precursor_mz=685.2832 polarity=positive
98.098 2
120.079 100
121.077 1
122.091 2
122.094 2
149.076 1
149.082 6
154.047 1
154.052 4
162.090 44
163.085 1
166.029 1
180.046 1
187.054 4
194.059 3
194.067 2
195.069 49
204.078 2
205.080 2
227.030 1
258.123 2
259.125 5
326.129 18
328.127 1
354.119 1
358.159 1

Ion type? [2M+Na]+. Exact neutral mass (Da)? 331.1467. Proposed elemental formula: C16H21N5OS. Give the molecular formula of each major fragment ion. 162.090 C8H13NNaO+, 120.079 C6H11NNa+. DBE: 9. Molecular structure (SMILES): Cc1cccc(-n2nnnc2SCC(=O)N2CCCCCC2)c1. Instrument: Bruker timsTOF Pro 2. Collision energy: 60 eV. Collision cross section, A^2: 263.2.
